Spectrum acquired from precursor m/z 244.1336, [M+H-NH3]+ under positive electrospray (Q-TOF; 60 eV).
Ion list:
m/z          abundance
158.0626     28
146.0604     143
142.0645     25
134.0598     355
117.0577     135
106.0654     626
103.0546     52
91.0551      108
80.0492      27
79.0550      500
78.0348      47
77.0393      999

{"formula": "C15H20N2O2", "groups": "amide, benzene ring", "smiles": "Cc1cccc(NC(=O)C2CC(C)(C)C2)c1C(N)=O"}
